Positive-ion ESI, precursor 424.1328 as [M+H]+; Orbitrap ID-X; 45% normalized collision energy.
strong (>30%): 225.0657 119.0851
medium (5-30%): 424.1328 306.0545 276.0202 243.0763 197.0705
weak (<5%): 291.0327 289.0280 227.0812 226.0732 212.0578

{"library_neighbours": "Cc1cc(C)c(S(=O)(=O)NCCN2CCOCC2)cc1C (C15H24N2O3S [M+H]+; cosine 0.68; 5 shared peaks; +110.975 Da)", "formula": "C22H21N3O4S", "groups": "lactam; sulfonamide; benzene ring; pyridine", "smiles": "Cc1ccc(CNS(=O)(=O)c2ccc3c(c2)C(=O)N(C)c2ncccc2O3)cc1C"}
